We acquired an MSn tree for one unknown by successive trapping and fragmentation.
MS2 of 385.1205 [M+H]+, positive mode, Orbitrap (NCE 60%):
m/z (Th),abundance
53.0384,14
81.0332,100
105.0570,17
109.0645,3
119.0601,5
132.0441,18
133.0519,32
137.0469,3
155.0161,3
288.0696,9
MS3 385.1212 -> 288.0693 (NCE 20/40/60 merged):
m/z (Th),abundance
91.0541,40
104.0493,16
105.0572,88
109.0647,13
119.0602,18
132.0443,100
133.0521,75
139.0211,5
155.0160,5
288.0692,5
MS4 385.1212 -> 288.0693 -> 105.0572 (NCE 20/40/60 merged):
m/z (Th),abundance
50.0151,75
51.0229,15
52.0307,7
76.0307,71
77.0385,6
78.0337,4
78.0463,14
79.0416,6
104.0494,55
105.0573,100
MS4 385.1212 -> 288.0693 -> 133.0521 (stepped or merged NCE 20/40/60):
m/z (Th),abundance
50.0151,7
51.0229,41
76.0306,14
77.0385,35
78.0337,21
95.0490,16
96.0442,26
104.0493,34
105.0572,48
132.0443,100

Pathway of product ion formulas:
C20H21N2O4S+ -(C5H7NO)-> C15H14NO3S+ -(C8H7O3S)-> C7H7N+
C20H21N2O4S+ -(C5H7NO)-> C15H14NO3S+ -(C7H7O2S)-> C8H7NO+
Formula: C20H20N2O4S
Smiles: Cc1ccc(S(=O)(=O)N(C)c2ccc(C(=O)NCc3ccco3)cc2)cc1
